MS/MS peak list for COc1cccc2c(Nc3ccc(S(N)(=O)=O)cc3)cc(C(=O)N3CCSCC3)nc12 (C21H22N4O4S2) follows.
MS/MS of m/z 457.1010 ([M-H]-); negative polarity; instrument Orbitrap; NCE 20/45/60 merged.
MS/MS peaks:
235.0867 17
249.0899 36
312.0437 69
313.0513 49
328.0748 43
383.0804 33
397.0960 47
457.0988 100
